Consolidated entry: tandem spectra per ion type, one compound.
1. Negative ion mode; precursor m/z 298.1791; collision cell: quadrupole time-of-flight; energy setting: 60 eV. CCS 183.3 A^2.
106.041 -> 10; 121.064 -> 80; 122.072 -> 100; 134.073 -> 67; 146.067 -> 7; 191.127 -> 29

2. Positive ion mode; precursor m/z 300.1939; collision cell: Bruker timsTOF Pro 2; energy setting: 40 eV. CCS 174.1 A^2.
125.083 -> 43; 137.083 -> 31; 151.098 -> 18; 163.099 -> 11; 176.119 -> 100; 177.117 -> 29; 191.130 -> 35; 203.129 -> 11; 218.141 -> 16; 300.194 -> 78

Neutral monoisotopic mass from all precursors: 299.1864 from 298.1791 as [M-H]-, 299.1866 from 300.1939 as [M+H]+.
{"formula": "C15H21N7", "fragments": "from the [M+H]+ precursor, 191.130 C10H15N4+, 176.119 C10H14N3+, 151.098 C7H11N4+, 137.083 C6H9N4+, 125.083 C5H9N4+", "smiles": "Cc1cc(N2CCCC(c3n[nH]c(C4CC4)n3)C2)nc(N)n1"}
